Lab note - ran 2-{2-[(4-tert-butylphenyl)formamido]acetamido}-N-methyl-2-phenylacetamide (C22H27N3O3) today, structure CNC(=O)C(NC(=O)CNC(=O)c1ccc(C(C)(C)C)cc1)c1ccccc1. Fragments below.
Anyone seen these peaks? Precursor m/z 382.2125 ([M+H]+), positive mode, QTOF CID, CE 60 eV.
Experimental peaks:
79.054 0.06; 91.054 0.10; 105.070 0.11; 106.066 0.23; 117.070 0.02; 118.078 0.13; 120.081 0.51; 133.102 0.08; 146.073 0.18; 148.076 0.02; 161.097 1.00
